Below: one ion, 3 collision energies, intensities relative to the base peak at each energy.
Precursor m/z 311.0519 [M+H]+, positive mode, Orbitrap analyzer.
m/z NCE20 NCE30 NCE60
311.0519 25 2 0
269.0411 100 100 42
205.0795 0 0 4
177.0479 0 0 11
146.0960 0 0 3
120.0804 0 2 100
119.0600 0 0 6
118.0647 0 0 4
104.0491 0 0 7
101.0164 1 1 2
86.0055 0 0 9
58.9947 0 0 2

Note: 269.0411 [C11H13N2O2S2+] is the top peak at low CE, replaced by 120.0804 [C8H10N+] once the energy is high.
fragments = 269.0411 C11H13N2O2S2+, 177.0479 C9H9N2S+, 120.0804 C8H10N+
formula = C13H14N2O3S2
smiles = C1(=NC(C)=O)SC2CS(=O)(=O)CC2N1c1ccccc1
